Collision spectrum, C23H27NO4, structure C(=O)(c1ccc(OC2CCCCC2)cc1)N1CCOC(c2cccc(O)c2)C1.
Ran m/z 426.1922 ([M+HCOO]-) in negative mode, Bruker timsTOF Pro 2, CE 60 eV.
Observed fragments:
Big peaks: 178.0882 [C10H12NO2-],298.1089 [C17H16NO4-] | Mid-size peaks: 92.0275 [C6H4O-],93.0348 [C6H5O-],120.0213 [C7H4O2-],121.0296 [C7H5O2-],148.0768 [C9H10NO-],174.0553 [C10H8NO2-]
Ion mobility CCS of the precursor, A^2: 205.2
